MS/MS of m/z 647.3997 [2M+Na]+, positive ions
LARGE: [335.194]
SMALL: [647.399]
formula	C16H28N2O4
fragments	335.194 C16H28N2NaO4+
instrument	Bruker timsTOF Pro 2
collision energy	20 eV
ccs	258.4
